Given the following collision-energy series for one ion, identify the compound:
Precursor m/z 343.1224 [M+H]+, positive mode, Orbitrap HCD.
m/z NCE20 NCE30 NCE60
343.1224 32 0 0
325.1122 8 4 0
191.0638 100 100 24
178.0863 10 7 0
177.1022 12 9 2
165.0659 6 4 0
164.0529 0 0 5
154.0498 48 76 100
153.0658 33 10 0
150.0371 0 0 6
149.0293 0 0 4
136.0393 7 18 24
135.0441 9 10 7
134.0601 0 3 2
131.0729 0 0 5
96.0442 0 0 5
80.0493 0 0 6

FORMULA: C17H18N4O2S
NAME: 1-methyl-N-{2-[5-(1-methyl-1H-pyrazol-4-yl)thiophen-2-yl]ethyl}-2-oxo-1,2-dihydropyridine-3-carboxamide
SMILES: n1cc(-c2ccc(CCNC(=O)c3cccn(C)c3=O)s2)cn1C
